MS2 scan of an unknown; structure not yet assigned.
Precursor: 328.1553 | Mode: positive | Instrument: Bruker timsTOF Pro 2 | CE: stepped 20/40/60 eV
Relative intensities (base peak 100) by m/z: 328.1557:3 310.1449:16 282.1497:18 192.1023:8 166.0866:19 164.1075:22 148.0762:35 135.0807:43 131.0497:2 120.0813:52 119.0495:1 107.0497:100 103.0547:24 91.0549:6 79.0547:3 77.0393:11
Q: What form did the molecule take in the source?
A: [M+H]+
Q: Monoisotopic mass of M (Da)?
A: 327.1471
Q: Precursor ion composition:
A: C19H22NO4+
Q: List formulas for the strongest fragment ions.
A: 135.0807 C9H11O+, 120.0813 C8H10N+, 107.0497 C7H7O+
Q: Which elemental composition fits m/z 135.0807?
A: C9H11O+
Q: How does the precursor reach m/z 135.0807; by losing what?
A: C10H11NO3
Q: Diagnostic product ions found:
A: 107.0497 = hydroxybenzyl, 91.0549 = benzyl/tropylium, 77.0393 = phenyl
Q: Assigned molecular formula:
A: C19H21NO4
Q: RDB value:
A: 10
Q: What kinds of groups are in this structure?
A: carboxylic acid; amide; benzene ring
Q: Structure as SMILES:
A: C(C)Oc1ccc(CC(=O)NCC(C(=O)O)c2ccccc2)cc1
